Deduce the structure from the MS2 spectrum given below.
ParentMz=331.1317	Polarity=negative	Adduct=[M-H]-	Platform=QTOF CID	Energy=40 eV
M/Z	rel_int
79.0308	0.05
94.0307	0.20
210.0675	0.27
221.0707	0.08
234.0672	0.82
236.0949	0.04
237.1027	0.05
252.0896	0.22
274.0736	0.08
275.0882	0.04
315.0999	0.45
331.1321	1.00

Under [M-H]-, neutral M equals 331.1317 + 1.0073 = 332.1390 Da.
Searched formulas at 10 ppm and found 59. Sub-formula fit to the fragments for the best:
C10H18ClFN10 +0.4 ppm, 95%
C18H16N6O +1.3 ppm, 98%
C10H17F5N6O +1.7 ppm, 98%
C14H21FN2O6 +1.8 ppm, 98%
C10H20N8O3S +3.2 ppm, 98%
Rather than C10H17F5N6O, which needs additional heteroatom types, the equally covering C18H16N6O is selected (+1.3 ppm, RDBE 14).
Peak-by-peak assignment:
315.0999 C17H11N6O-, loss of CH4
252.0896 C13H10N5O-, loss of C5H5N
236.0949 C13H10N5-, loss of C5H5NO
94.0307 C5H4NO-, loss of C13H11N5
Likely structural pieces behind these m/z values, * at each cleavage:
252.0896 *Oc1cccc(Nc2nc(C)nc3c2cnn3C)c1
236.0949 *c1cccc(Nc2nc(C)nc3c2cnn3C)c1
94.0307 *Oc1ccccn1
The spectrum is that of 1,6-dimethyl-N-[3-(pyridin-2-yloxy)phenyl]-1H-pyrazolo[3,4-d]pyrimidin-4-amine, C18H16N6O, SMILES Cc1nc(Nc2cccc(Oc3ccccn3)c2)c2cnn(C)c2n1.
